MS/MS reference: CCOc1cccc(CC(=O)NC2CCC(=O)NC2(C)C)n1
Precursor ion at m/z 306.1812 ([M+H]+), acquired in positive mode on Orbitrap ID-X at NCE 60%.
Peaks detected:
<Mz>53.038 55.018 55.054 72.080 80.049 81.033 81.070 84.080 93.070 98.096 108.044 126.055 126.091 135.055 136.039 154.086</Mz>
<height>18.5 33.6 21.5 16.7 100.0 21.4 10.2 22.7 11.5 24.2 14.8 73.2 45.1 16.4 44.5 67.1</height>
<ann>"C4H5+" "C3H3O+" "C4H7+" "C4H10N+" "C5H6N+" "C5H5O+" "C6H9+" "C5H10N+" "C7H9+" "C6H12N+" "C6H6NO+" "C6H8NO2+" "C7H12NO+" "C7H7N2O+" "C7H6NO2+" "C8H12NO2+"</ann>
